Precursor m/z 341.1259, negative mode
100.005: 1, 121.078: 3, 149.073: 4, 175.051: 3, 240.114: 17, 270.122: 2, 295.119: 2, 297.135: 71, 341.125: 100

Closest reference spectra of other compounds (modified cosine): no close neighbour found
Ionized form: [M-H]-
Formula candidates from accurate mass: C17H18N4O4 (+1.1 ppm), C14H22ClF3N2O2 (+2.9 ppm), C9H23ClN8O2S (-6.3 ppm); 66 CHNOPSFCl formulas within 10 ppm
Elemental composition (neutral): C17H18N4O4
What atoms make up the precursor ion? C17H17N4O4-
Fragmentation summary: 297.135 C16H17N4O2-, 240.114 C14H14N3O-, 175.051 C9H7N2O2-, 149.073 C8H9N2O-
Which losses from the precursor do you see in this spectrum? CO2 (carbon dioxide) to 297.135
Total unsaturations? 11
Top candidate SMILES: O=C(O)CNC(=O)c1ccc(NC(=O)c2cnn3c2CCCC3)cc1
What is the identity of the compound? 2-[(4-{4H,5H,6H,7H-pyrazolo[1,5-a]pyridine-3-amido}phenyl)formamido]acetic acid
MS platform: Bruker timsTOF Pro 2
Which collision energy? 20 eV
Collision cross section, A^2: 196.3
